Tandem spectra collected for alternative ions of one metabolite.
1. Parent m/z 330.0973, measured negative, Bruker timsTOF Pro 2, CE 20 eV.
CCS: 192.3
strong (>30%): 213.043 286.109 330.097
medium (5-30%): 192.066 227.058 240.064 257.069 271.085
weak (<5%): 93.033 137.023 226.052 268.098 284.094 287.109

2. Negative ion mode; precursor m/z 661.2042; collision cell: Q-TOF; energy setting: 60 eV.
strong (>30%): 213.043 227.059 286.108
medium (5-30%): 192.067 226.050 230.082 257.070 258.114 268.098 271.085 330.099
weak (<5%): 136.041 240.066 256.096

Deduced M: 331.1046 from 330.0973 as [M-H]-, 331.1057 from 661.2042 as [2M-H]-.
1. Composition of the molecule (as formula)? C17H17NO6
2. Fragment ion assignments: from the [M-H]- precursor, 286.109 C16H16NO4-, 271.085 C15H13NO4-, 257.069 C14H11NO4-, 240.064 C14H10NO3-, 192.066 C10H10NO3-
3. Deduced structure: Cc1oc(CNC(=O)c2ccc3c(c2)OCCCO3)cc1C(=O)O
